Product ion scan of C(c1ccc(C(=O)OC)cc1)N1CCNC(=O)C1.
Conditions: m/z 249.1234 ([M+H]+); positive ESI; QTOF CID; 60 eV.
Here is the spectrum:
abundant: [77.039 [C6H5+]; 78.046 [C6H6+]; 89.039 [C7H5+]; 90.047 [C7H6+]; 91.054 [C7H7+]; 121.065 [C8H9O+]]
less abundant: [118.042 [C8H6O+]]
low abundance: [105.034 [C7H5O+]; 106.042 [C7H6O+]; 149.059 [C9H9O2+]]
